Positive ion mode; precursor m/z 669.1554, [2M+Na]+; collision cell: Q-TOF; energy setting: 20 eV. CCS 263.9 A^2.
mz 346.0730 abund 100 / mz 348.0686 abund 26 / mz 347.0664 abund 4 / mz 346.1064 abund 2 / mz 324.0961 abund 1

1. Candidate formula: C15H15ClFN3O2
2. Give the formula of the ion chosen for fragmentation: C30H30Cl2F2N6NaO4+
